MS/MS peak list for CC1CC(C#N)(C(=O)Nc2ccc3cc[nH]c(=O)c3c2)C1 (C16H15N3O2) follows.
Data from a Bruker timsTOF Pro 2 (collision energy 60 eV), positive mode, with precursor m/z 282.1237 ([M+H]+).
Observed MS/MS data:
HIGH (>30%): m/z 116.050 [C8H6N+] 133.052 140.050 141.046 [C9H5N2+] 144.045 [C9H6NO+] 159.056 [C9H7N2O+] 169.040 [C10H5N2O+] 194.071 [C12H8N3+]
